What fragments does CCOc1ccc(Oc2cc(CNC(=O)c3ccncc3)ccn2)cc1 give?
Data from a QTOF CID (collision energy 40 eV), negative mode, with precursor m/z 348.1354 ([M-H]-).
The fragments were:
137.062 100 C8H9O2-
108.022 71
214.088 64 C13H12NO2-
78.036 26 C5H4N-
226.064 8 C12H8N3O2-
319.095 8 C18H13N3O3-
240.053 6
186.055 4 C11H8NO2-
213.066 3 C12H9N2O2-
147.019 3 C7H3N2O2-
269.092 2 C15H13N2O3-
185.048 2 C11H7NO2-
CCS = 190.7
